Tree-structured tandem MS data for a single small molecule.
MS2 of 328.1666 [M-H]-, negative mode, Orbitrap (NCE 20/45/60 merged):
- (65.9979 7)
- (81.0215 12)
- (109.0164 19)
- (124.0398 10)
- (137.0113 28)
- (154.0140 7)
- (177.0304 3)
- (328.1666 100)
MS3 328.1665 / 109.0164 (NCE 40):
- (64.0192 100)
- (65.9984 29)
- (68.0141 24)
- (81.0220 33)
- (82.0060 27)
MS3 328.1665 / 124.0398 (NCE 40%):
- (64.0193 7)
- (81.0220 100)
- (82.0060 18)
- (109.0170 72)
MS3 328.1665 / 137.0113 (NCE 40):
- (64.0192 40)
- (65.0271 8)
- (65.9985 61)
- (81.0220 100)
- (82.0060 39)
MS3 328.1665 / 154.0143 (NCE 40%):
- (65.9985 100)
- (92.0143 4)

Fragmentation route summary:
C18H22N3O3-, minus C13H19N2O gives C5H3NO2-
C18H22N3O3-, minus C12H16N2O gives C6H6NO2-
C18H22N3O3-, minus C12H19N2 gives C6H3NO3-
What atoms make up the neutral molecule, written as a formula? C18H23N3O3
What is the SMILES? COc1cc(=O)[nH]cc1C(=O)N1CCCCCC1c1cccn1C
